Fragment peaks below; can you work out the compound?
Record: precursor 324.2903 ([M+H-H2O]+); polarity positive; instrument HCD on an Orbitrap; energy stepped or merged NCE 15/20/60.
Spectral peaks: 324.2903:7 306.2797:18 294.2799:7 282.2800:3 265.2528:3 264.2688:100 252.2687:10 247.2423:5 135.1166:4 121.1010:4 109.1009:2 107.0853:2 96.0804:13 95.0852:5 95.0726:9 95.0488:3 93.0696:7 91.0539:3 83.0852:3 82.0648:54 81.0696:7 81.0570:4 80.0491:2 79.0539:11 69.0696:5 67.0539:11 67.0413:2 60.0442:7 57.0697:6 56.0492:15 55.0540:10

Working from [M+H-H2O]+: M = 324.2903 + 17.0033 = 341.2936 Da.
If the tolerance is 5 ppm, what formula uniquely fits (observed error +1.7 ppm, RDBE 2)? C20H39NO3
Assigned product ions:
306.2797 C20H36NO+, loss of water (H2O)
264.2688 C18H34N+, loss of C2H4O2; d18:1 sphingoid base
96.0804 C6H10N+, loss of C14H28O2
82.0648 C5H8N+, loss of C15H30O2
79.0539 C6H7+, loss of C14H31NO2
67.0539 C5H7+, loss of C15H31NO2
56.0492 C3H6N+, loss of C17H32O2
It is N-acetylsphingosine, C20H39NO3; SMILES string CCCCCCCCCCCCCC=CC(O)C(CO)NC(C)=O.
